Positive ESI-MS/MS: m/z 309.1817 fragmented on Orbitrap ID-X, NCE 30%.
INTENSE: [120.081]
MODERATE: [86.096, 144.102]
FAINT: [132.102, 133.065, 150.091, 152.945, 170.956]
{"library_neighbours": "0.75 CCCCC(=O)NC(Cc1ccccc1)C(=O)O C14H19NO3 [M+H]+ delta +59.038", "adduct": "[M+H]+", "formula": "C16H24N2O4", "class": "Organic acids and derivatives > Peptidomimetics > Hybrid peptides", "np_class": "Amino acids and Peptides; Small peptides", "groups": "carboxylic acid; amide; alcohol; primary amine; benzene ring", "smiles": "CC(C)CC(NC(=O)C(O)C(N)Cc1ccccc1)C(=O)O", "name": "Bestatin", "main_family": "Streptomycetaceae"}
